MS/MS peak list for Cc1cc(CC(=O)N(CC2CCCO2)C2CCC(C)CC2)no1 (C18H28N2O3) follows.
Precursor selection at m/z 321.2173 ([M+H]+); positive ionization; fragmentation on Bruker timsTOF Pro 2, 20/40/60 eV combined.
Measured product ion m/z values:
- 67.0545 = 6 "C5H7+"
- 84.0810 = 8 "C5H10N+"
- 85.0651 = 28 "C5H9O+"
- 96.0447 = 22 "C5H6NO+"
- 97.1014 = 3 "C7H13+"
- 102.0917 = 14 "C5H12NO+"
- 123.0557 = 3 "C6H7N2O+"
- 124.0397 = 50 "C6H6NO2+"
- 141.0663 = 21 "C6H9N2O2+"
- 153.0663 = 3 "C7H9N2O2+"
- 198.1854 = 5 "C12H24NO+"
- 207.1132 = 12 "C11H15N2O2+"
- 225.1237 = 100 "C11H17N2O3+"
- 321.2180 = 81 "C18H29N2O3+"
CCS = 177.3
